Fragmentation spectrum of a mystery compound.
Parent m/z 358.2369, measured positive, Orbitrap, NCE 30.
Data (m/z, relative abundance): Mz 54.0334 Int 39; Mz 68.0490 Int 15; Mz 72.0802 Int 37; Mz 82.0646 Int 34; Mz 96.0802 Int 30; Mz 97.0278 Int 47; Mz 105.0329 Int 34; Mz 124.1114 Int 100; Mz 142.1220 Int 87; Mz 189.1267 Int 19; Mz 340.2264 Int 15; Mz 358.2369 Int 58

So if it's [M+H]+, the molecule itself is 358.2369 - 1.0073 = 357.2296 Da.
Within 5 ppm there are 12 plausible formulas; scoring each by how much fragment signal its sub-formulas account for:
C16H32N5O2P +0.7 ppm, 100%
C22H31NO3 -2.2 ppm, 100%
C15H28FN7O2 +2.2 ppm, 97%
C15H31N7OS -4.1 ppm, 90%
Tie-break: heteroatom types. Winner C22H31NO3 (-2.2 ppm, RDBE 8); runner-up C16H32N5O2P needs more element kinds.
Given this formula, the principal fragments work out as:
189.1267 C13H17O+, loss of C9H15NO2
142.1220 C8H16NO+, loss of C14H16O2
124.1114 C8H14N+, loss of C14H18O3
105.0329 C7H5O+, loss of C15H27NO2
97.0278 C5H5O2+, loss of C17H27NO
96.0802 C6H10N+, loss of C16H22O3
82.0646 C5H8N+, loss of C17H24O3
72.0802 C4H10N+, loss of C18H22O3
54.0334 C3H4N+, loss of C19H28O3
Assign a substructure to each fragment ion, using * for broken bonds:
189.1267 *C(O)(c1ccccc1)C1CCCCC1
142.1220 *OCC#CCN(CC)CC
124.1114 *CC#CCN(CC)CC
105.0329 *C(*)(O)c1ccccc1
Answer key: oxybutynin (C22H31NO3); SMILES CCN(CC)CC#CCOC(=O)C(O)(c1ccccc1)C1CCCCC1
